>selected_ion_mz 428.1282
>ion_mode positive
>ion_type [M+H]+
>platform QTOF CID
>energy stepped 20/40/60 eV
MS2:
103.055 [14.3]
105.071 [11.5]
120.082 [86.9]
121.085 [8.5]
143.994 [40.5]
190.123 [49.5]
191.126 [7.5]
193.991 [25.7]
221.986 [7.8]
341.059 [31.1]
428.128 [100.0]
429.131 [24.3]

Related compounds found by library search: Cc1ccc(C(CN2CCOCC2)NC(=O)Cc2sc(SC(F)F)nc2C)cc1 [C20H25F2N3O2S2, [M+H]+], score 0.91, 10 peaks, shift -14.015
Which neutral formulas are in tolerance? C17H24ClF2NO7 (0.0 ppm), C24H18ClN5O (+2.2 ppm), C19H23F2N3O2S2 (+2.2 ppm), C26H18FNO4 (-2.5 ppm), C21H28Cl2NO2P (-6.0 ppm); 219 CHNOPSFCl formulas within 10 ppm
From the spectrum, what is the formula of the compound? C19H23F2N3O2S2
Ion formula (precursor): C19H24F2N3O2S2+
Top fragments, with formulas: 341.059 C15H15F2N2OS2+, 221.986 C7H6F2NOS2+, 193.991 C6H6F2NS2+
What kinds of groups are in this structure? amide; tertiary amine; thioether; benzene ring; morpholine; thiazole
Candidate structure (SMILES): Cc1nc(SC(F)F)sc1CC(=O)NC(CN1CCOCC1)c1ccccc1
What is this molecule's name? 2-{2-[(difluoromethyl)sulfanyl]-4-methyl-1,3-thiazol-5-yl}-N-[2-(morpholin-4-yl)-1-phenylethyl]acetamide
